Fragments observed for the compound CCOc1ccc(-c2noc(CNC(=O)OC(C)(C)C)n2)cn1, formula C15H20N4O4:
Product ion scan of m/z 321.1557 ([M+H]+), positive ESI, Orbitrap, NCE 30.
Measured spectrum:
121.0400  2
193.0720  21
221.1034  6
237.0619  100
265.0933  97
321.1552  3
